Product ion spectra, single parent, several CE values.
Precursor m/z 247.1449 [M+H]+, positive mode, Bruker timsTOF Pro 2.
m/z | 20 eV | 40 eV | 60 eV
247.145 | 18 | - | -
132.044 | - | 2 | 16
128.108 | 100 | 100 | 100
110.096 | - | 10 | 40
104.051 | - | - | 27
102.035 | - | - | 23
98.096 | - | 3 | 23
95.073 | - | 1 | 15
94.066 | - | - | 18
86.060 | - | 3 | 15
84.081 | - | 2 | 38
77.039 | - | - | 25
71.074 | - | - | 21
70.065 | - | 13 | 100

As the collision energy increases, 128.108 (C7H14NO+) gives way to 70.065 (C4H8N+) as the dominant ion.
{"formula": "C14H18N2O2", "smiles": "CC1CN(Cc2nc3ccccc3o2)C(C)CO1"}
